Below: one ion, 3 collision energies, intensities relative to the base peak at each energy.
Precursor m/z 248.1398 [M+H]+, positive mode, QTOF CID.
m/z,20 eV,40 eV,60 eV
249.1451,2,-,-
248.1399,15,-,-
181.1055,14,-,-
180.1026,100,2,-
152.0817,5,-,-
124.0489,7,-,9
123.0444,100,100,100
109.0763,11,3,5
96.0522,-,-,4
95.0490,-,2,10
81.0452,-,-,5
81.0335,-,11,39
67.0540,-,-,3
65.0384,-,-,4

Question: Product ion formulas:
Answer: 180.1026 C10H14NO2+; 123.0444 C7H7O2+; 109.0763 C6H9N2+; 81.0335 C5H5O+
Question: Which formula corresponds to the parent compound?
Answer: C13H17N3O2
Question: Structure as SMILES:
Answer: Cc1cc(C(=O)NCCCn2cccn2)c(C)o1
